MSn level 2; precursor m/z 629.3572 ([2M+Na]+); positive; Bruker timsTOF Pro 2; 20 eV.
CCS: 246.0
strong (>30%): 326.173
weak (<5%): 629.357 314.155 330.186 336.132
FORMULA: C18H25NO3
